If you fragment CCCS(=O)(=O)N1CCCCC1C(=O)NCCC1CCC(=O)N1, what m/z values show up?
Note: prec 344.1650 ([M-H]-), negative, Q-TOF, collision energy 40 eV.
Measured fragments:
mz,intensity,formula
63.964,4,O2S-
107.018,12,C3H7O2S-
127.087,34,C6H11N2O-
236.140,3,C12H18N3O2-
238.157,100,C12H20N3O2-
Collision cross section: 179.3
